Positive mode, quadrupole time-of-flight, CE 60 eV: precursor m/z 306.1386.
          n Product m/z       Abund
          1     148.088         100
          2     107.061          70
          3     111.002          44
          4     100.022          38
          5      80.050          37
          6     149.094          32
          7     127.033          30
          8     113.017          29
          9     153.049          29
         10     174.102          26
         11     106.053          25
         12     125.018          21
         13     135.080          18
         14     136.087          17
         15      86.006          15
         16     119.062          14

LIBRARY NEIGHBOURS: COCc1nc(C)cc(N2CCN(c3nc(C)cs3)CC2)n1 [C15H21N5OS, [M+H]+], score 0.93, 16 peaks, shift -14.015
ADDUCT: [M+H]+
CANDIDATE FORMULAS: C14H19N5OS (+1.0 ppm), C11H17F6N3 (-4.4 ppm), C8H21F2N5O3S (-6.5 ppm), C14H16FN5O2 (+8.3 ppm), C8H19ClF3N7 (-9.6 ppm); 27 CHNOPSFCl formulas within 10 ppm
FORMULA: C14H19N5OS
SMILES: COCc1nc(C)cc(N2CCN(c3nccs3)CC2)n1
